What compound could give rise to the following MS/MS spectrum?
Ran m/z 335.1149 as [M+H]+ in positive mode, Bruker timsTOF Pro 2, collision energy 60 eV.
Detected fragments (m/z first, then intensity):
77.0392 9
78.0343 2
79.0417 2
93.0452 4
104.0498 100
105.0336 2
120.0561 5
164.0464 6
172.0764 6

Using [M+H]+, the arithmetic 335.1149 - 1.0073 gives 334.1076 Da for M.
A 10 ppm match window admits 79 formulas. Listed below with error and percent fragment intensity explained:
C15H15FN4O4 -0.3 ppm, 100%
C11H14N10OS +1.0 ppm, 100%
C16H19N2O4P -1.9 ppm, 100%
C18H14N4O3 +3.1 ppm, 100%
Parsimony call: C18H14N4O3 (+3.1 ppm, RDBE 14) beats C15H15FN4O4, which covers the fragments equally but needs more heteroatom kinds.
Assign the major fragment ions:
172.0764 C11H10NO+, loss of C7H5N3O2
164.0464 C7H6N3O2+, loss of C11H9NO
120.0561 C6H6N3+, loss of C12H9NO3
77.0392 C6H5+, loss of C12H10N4O3; phenyl
Substructure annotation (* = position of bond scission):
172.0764 *Cc1nc(-c2ccccc2)oc1C
164.0464 *n1c(-c2cccnc2)noc1=O
77.0392 *c1ccccc1
Identified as Cc1oc(-c2ccccc2)nc1Cn1c(-c2cccnc2)noc1=O (molecular formula C18H14N4O3).
